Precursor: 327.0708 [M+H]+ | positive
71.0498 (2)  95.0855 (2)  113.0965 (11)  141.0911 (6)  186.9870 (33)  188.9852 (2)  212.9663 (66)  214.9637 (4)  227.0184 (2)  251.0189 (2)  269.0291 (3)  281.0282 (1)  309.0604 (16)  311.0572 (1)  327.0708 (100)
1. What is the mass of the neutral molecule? 326.0630
2. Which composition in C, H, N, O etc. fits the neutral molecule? C14H19BrN2O2
3. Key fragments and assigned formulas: 309.0604 C14H18BrN2O+; 269.0291 C11H14BrN2O+; 212.9663 C7H6BrN2O+; 186.9870 C6H8BrN2+; 141.0911 C8H13O2+; 113.0965 C7H13O+
4. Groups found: amide; pyridine; aryl bromide
5. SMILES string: CCC1OCCCC1C(=O)Nc1ncc(Br)cc1C
6. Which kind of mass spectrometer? Bruker timsTOF Pro 2
7. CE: 20 eV
8. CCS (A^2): 166.3
